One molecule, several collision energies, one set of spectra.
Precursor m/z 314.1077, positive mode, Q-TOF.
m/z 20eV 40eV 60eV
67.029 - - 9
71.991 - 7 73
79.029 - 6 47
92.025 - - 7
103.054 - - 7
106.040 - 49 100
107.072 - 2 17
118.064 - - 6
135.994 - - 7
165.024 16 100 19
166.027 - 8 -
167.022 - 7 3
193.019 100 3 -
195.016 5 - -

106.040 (C5H4N3+) becomes the base peak at high energy, while 193.019 (C7H5N4OS+) holds that role at low energy.
- Adduct: [M+H]+
- Elemental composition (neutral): C15H15N5OS
- SMILES: Cc1ccc(NC(=O)CSc2ncc(C#N)c(N)n2)cc1C
